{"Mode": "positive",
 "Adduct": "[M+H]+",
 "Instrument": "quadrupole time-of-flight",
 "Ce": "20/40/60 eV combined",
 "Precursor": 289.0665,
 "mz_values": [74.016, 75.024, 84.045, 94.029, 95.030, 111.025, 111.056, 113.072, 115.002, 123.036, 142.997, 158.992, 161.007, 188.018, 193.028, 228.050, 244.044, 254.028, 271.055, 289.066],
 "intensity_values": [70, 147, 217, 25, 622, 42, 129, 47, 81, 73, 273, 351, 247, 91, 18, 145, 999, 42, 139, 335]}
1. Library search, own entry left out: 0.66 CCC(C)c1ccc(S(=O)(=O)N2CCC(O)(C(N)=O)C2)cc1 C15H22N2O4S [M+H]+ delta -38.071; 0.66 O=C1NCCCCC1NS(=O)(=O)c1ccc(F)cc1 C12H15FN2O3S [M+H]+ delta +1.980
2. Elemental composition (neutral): C11H13FN2O4S
3. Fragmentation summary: 271.055 C11H12FN2O3S+, 244.044 C10H11FNO3S+, 228.050 C10H11FNO2S+, 161.007 C6H6FO2S+, 158.992 C6H4FO2S+, 142.997 C6H4FOS+, 95.030 C6H4F+, 84.045 C4H6NO+
4. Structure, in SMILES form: NC(=O)C1(O)CCN(S(=O)(=O)c2ccccc2F)C1
